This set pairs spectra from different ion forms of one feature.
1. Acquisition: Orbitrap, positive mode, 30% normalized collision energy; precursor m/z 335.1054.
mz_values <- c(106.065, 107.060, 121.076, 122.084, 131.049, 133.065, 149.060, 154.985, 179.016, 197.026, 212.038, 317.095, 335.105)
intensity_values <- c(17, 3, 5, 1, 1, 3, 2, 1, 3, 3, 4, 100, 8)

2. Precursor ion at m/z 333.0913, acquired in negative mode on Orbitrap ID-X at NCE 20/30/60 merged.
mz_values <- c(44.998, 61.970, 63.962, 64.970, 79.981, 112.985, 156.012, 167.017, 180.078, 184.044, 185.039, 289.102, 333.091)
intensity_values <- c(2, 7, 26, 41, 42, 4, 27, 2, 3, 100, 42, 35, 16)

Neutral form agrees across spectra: 334.0981 from 335.1054 as [M+H]+; 334.0986 from 333.0913 as [M-H]-.
Question: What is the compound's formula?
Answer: C16H18N2O4S
Question: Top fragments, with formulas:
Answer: from the [M+H]+ precursor, 317.095 C16H17N2O3S+, 212.038 C9H10NO3S+, 121.076 C7H9N2+, 106.065 C7H8N+
Question: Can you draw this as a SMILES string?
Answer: CCc1ccc(S(=O)(=O)NC(C)c2cccnc2)cc1C(=O)O
